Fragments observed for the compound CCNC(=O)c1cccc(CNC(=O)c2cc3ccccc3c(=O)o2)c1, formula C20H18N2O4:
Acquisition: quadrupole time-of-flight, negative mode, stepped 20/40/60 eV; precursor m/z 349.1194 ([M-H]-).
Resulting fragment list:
* m/z 203.0830: 999 C11H11N2O2-
* m/z 101.0396: 399 C8H5-
* m/z 145.0296: 148 C9H5O2-
* m/z 349.1200: 70 C20H17N2O4-
* m/z 132.0449: 42 C8H6NO-
* m/z 175.0868: 42 C10H11N2O-
Ion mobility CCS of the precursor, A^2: 189.0
